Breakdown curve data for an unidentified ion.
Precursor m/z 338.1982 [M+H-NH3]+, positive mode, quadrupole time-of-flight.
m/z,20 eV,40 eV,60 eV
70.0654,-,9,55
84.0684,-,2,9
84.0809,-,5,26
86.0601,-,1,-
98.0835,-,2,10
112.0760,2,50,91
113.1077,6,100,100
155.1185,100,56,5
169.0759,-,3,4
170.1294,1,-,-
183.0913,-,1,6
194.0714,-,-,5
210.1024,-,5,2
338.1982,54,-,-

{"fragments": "84.0809 C5H10N+, 70.0654 C4H8N+", "formula": "C19H26N6O", "smiles": "CC1CCN(c2ccc(C(=O)N3CCCC3c3nncn3C)cn2)CC1"}
